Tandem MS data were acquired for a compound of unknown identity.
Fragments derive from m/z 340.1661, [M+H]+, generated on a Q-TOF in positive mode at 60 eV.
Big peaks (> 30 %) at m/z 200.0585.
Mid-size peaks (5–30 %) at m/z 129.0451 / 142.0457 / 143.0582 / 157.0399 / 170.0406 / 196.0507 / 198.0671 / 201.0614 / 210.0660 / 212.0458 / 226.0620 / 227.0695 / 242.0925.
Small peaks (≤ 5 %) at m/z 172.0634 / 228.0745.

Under [M+H]+, neutral M equals 340.1661 - 1.0073 = 339.1588 Da.
44 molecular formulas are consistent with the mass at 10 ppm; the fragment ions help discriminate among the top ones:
C12H21N9OS -0.5 ppm, 84%
C10H23FN7O3P +1.2 ppm, 78%
C19H21N3O3 +1.6 ppm, 86%
Candidate C19H21N3O3 preferred (+1.6 ppm, RDBE 11); candidates such as C12H21N9OS achieve the same coverage only with more heteroatom kinds.
Interpreting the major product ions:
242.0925 C13H12N3O2+, loss of C6H10O
226.0620 C12H8N3O2+, loss of C7H14O
212.0458 C11H6N3O2+, loss of C8H16O
210.0660 C12H8N3O+, loss of C7H14O2
200.0585 C11H8N2O2+, loss of C8H14NO
198.0671 C11H8N3O+, loss of C8H14O2
196.0507 C11H6N3O+, loss of C8H16O2
172.0634 C10H8N2O+, loss of C9H14NO2
The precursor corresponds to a C19H21N3O3 species with structure COc1cc(OC)c2ncc(C#N)c(N3CCC4OCCC4C3)c2c1.
